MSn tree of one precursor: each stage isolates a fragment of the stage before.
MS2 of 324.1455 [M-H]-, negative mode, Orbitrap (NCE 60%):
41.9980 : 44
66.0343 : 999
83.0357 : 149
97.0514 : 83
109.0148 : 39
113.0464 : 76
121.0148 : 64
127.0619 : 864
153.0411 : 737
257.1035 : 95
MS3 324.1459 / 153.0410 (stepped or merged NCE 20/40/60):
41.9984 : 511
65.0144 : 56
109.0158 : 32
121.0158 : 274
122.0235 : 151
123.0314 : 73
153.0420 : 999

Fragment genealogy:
C17H18N5O2-, minus C12H13N gives C5H5N4O2-
formula	C17H19N5O2
smiles	COCc1nc(NC(=O)CC(c2ccccc2)n2cccc2)n[nH]1
